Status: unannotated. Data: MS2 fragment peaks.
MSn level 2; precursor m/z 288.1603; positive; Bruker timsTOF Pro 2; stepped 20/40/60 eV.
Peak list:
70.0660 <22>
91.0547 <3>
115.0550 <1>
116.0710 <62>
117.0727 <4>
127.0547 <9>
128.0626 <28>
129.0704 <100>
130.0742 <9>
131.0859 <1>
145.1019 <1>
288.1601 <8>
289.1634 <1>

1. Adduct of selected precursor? [M+H]+
2. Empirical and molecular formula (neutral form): C17H21NO3
3. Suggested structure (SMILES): O=C(O)C1CCCN1C(=O)CC1CCc2ccccc2C1
